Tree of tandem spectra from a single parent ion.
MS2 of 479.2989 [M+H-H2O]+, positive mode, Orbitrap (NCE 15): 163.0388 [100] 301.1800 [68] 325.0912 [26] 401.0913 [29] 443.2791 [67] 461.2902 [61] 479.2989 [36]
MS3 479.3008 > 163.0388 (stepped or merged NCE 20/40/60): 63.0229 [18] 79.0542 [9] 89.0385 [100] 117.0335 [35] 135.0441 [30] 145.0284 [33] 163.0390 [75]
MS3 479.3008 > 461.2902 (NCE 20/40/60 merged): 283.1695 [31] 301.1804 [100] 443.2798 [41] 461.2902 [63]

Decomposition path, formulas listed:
C27H43O7+ -(H2O)-> C27H41O6+
Formula: C27H44O8
Class: Steroids and steroid derivatives / Bile acids, alcohols and derivatives
Smiles: CC(O)(CO)CCC(O)C(C)(O)C1CCC2(O)C3=CC(=O)C4CC(O)C(O)CC4(C)C3CCC12C
Reported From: Vitex glabrata, Chenopodium quinoa, Vitex pinnata and others
